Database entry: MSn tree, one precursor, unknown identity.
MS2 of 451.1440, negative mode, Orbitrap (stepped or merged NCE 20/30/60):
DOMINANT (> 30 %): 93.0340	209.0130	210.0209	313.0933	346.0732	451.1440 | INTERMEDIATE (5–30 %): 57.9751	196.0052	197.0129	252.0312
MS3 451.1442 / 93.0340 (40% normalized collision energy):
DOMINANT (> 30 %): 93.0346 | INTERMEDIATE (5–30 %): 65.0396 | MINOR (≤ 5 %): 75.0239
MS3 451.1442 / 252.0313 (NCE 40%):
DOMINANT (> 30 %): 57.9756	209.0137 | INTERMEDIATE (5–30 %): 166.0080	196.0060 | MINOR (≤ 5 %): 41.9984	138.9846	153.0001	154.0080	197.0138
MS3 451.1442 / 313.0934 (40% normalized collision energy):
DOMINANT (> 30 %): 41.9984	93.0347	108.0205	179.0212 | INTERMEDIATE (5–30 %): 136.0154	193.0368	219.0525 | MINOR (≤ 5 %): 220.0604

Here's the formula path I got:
C23H23N4O4S-, minus C17H18N4O3S gives C6H5O-
C23H23N4O4S-, minus C8H10S gives C15H13N4O4-
Adduct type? [M-H]-. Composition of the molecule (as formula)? C23H24N4O4S. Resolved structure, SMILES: n1(C)c(=O)[nH]c(=O)c2c1nc(SCCc1ccccc1)n2CC(O)COc1ccccc1.
